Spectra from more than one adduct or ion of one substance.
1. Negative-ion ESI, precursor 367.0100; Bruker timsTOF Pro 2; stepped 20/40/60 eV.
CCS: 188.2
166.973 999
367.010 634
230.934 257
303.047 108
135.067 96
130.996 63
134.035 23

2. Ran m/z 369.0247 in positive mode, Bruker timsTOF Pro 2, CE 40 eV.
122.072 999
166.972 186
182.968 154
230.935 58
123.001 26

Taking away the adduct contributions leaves 368.0173 from 367.0100 as [M-H]-, 368.0174 from 369.0247 as [M+H]+.
Give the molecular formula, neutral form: C14H13ClN4O2S2. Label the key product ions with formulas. from the [M+H]+ precursor, 230.935 C8H4ClO2S2+, 122.072 C6H8N3+. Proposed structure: O=S(=O)(NC1CCCn2ncnc21)c1csc2ccc(Cl)cc12.
